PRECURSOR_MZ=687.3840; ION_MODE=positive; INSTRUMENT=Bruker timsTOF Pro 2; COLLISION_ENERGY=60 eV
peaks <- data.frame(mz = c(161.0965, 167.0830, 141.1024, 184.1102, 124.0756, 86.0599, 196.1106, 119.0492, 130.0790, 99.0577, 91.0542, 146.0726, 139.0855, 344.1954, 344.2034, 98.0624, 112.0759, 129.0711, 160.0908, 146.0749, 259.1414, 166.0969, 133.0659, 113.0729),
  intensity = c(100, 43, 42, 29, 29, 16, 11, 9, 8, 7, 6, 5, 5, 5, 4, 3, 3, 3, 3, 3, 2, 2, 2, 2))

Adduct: [2M+H]+
Formula: C19H25N3O3
Fragments: 167.0830 C8H11N2O2+; 119.0492 C8H7O+; 86.0599 C4H8NO+
Smiles: C(=O)(NCC1CC1c1cccc(OC)c1)N1CC(N2CCCC2=O)C1
Name: rac-N-{[(1R,2R)-2-(3-methoxyphenyl)cyclopropyl]methyl}-3-(2-oxopyrrolidin-1-yl)azetidine-1-carboxamide
